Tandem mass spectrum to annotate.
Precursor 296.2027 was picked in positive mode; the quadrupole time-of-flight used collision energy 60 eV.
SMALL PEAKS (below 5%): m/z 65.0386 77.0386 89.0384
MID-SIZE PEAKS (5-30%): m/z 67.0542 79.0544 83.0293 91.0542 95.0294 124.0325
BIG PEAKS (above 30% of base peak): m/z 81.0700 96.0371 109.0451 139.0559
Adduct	[M+H]+
Formula	C17H26FNO2
Smiles	COc1ccc(F)c(CNC(C)(CO)C2CCCCC2)c1
Name	2-cyclohexyl-2-{[(2-fluoro-5-methoxyphenyl)methyl]amino}propan-1-ol
